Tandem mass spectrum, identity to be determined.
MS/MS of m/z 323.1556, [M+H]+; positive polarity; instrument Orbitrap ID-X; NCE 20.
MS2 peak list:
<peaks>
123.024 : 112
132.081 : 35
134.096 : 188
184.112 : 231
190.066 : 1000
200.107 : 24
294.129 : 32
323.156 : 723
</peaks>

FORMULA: C20H19FN2O
SMILES: O=C(NCC#CCN1CCc2ccccc2C1)c1cccc(F)c1
